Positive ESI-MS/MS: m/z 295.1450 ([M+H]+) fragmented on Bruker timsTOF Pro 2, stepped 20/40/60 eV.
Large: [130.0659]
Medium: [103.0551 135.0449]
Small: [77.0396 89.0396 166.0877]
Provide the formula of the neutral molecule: C18H18N2O2
2D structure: OCc1cccc(C(=O)N(C)Cc2cccc3[nH]ccc23)c1
